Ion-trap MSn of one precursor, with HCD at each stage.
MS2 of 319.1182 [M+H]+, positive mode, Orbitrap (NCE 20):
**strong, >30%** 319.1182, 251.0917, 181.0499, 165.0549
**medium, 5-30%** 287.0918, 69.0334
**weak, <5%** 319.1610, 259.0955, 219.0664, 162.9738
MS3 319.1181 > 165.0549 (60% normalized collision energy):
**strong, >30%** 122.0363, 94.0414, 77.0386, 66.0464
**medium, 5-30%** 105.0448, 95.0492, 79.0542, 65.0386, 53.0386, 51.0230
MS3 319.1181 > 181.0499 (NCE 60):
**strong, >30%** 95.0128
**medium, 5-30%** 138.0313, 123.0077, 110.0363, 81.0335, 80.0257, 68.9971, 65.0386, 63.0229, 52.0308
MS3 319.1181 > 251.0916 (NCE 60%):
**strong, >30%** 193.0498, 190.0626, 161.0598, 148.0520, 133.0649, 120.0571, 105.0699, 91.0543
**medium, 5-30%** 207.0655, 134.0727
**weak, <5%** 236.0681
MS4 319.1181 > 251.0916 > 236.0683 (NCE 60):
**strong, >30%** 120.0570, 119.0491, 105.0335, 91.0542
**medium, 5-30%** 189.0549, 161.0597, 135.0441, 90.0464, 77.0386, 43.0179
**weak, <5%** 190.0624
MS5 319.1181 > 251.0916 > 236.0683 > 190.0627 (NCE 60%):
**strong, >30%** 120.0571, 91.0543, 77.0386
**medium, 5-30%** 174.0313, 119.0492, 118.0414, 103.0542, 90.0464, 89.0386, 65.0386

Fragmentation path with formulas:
C17H19O6+ -(C8H10O3)-> C9H9O3+
C17H19O6+ -(C8H10O2)-> C9H9O4+
C17H19O6+ -(C4H4O)-> C13H15O5+ -(CH3)-> C12H12O5+ -(CH2O2)-> C11H10O3+
Q: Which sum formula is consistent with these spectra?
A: C17H18O6
Q: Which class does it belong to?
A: Benzofurans
Q: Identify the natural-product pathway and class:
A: Polyketides; Aromatic polyketides
Q: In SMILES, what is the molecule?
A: COC1=CC(=O)CC(C)C12Oc1cc(OC)cc(OC)c1C2=O
Q: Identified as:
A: Dechlorogriseofulvin
